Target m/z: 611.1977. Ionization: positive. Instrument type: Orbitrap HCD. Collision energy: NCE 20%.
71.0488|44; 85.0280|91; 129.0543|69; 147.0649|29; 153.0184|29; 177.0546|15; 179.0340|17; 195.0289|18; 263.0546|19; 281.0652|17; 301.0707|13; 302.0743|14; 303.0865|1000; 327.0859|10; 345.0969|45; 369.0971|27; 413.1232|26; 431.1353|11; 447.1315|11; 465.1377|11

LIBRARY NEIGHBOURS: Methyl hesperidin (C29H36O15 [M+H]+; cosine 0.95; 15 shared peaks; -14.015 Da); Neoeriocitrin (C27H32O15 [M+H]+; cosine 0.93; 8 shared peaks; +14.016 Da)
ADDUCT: [M+H]+
FORMULA: C28H34O15
FRAGMENTS: 345.0969 C18H17O7+; 303.0865 C16H15O6+; 129.0543 C6H9O3+; 85.0280 C4H5O2+; 71.0488 C4H7O+
CLASS: Flavonoids / Flavonoid glycosides
SMILES: COc1ccc(C2CC(=O)c3c(O)cc(OC4OC(COC5OC(C)C(O)C(O)C5O)C(O)C(O)C4O)cc3O2)cc1O
NAME: hesperidin
MAIN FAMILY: Rutaceae
